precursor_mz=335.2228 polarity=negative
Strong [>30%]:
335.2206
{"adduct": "[M-H]-", "formula": "C20H32O4", "precursor_ion": "C20H31O4-", "rdbe": "5", "instrument": "Orbitrap ID-X, MSn scans merged into one pseudo-MS2", "collision_energy": "NCE 20/40/60 merged"}
